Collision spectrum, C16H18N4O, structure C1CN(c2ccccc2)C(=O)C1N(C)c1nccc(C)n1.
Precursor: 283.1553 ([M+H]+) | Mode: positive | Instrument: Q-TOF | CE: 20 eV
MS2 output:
```
(106.066 : 0.180) <C7H8N+>
(132.081 : 0.129) <C9H10N+>
(150.103 : 0.966) <C8H12N3+>
(162.103 : 0.065) <C9H12N3+>
(190.098 : 0.131) <C10H12N3O+>
(283.156 : 1.000) <C16H19N4O+>
```
CCS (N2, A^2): 166.1
